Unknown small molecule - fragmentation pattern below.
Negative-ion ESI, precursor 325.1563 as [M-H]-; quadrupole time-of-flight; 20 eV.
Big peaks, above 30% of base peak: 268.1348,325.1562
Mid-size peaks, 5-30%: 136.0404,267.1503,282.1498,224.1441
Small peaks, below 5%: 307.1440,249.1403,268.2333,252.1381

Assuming [M-H]-, what neutral mass results? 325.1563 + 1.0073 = 326.1636 Da.
Formula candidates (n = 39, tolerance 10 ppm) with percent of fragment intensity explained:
C19H22N2O3 +1.6 ppm, 99%
C16H23FN2O4 -1.9 ppm, 93%
C14H23ClN6O +4.3 ppm, 93%
C13H23N6O2P +4.8 ppm, 99%
C12H19FN8O2 +6.4 ppm, 99%
Rather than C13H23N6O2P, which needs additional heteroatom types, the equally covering C19H22N2O3 is selected (+1.6 ppm, RDBE 10).
Formulas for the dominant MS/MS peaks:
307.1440 C19H19N2O2-, loss of water (H2O)
282.1498 C18H20NO2-, loss of isocyanic acid (CHNO)
268.1348 C17H18NO2-, loss of C2H3NO
267.1503 C17H19N2O-, loss of C2H2O2
224.1441 C16H18N-, loss of C3H3NO3
136.0404 C7H6NO2-, loss of C12H15NO
Fragment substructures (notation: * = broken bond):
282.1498 *c1ccccc1OCC(=O)NC(C)CCc1ccccc1
268.1348 *c1ccccc1OCC(=O)NC(*)CCc1ccccc1
136.0404 *Oc1ccccc1C(N)=O
So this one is 2-{[(4-phenylbutan-2-yl)carbamoyl]methoxy}benzamide, C19H22N2O3, with SMILES CC(CCc1ccccc1)NC(=O)COc1ccccc1C(N)=O.
